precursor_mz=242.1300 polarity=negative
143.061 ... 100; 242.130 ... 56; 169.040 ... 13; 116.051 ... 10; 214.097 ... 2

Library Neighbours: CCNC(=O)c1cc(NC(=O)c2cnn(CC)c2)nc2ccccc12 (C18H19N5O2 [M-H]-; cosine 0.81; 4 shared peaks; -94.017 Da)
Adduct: [M-H]-
Formula: C14H17N3O
Precursor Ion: C14H16N3O-
Fragments: 169.040 C10H5N2O-, 143.061 C9H7N2-
Smiles: c1nc2ccccc2cc1NC(=O)N(CC)CC
Instrument: Bruker timsTOF Pro 2
Collision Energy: 20/40/60 eV combined
Ccs: 159.2
